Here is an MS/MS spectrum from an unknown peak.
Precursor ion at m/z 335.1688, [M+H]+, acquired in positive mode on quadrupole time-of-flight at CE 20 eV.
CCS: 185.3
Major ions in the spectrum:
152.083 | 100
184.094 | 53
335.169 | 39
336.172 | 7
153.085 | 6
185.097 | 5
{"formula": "C17H20F2N4O", "groups": "urea; benzene ring; pyrrolidine; pyrazole; aryl fluoride", "name": "3-(2,6-difluorophenyl)-N-(3-ethyl-1-methyl-1H-pyrazol-5-yl)pyrrolidine-1-carboxamide", "smiles": "CCc1cc(NC(=O)N2CCC(c3c(F)cccc3F)C2)n(C)n1"}
